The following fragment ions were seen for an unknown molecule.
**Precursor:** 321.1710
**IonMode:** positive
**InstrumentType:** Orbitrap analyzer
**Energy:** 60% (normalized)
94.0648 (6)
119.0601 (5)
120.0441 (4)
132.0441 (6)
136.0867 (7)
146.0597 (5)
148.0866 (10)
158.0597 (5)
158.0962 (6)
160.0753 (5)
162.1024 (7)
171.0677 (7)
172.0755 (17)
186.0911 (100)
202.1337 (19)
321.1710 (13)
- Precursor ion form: [M+H]+
- Which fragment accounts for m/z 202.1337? C12H16N3+
- Anyone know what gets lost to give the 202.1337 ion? C7H5NO
- Neutral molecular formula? C19H20N4O
- SMILES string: c1ccc2oc(C3CCCN(c4ccnc(C5CC5)n4)C3)nc2c1
- Proposed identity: 2-[1-(2-Cyclopropylpyrimidin-4-yl)piperidin-3-yl]-1,3-benzoxazole
